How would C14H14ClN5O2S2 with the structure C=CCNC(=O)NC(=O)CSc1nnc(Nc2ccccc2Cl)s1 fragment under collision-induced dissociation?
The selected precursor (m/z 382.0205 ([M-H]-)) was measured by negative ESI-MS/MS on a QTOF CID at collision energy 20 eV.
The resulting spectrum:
**s (>30%)** 281.957 [C10H5ClN3OS2-]	151.007	240.955
**m (5-30%)** 298.985 [C10H8ClN4OS2-]	130.008	264.995
**w (<5%)** 382.018 [C14H13ClN5O2S2-]
